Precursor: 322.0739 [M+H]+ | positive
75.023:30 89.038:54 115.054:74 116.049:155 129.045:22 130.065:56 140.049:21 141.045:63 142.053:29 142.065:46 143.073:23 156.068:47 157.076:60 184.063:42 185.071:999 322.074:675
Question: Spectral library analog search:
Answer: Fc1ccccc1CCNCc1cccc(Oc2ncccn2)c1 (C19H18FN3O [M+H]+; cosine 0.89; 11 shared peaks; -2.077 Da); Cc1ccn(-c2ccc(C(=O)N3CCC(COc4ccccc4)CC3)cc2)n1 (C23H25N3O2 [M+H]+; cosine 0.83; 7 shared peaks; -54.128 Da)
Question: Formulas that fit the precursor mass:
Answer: C18H12ClN3O (-0.8 ppm), C14H13FN3O3P (-3.8 ppm), C10H18F3NO3S2 (-4.3 ppm); 32 CHNOPSFCl formulas within 5 ppm
Question: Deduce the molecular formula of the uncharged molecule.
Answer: C18H12ClN3O
Question: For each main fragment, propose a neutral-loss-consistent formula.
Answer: 142.065 C10H8N+, 130.065 C9H8N+
Question: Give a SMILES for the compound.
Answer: Cc1cc(-c2nnc(-c3cccc(Cl)c3)o2)c2ccccc2n1
Question: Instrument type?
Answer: Orbitrap ID-X, MSn scans merged into one pseudo-MS2
Question: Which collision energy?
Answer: NCE 20/40/45/60 merged
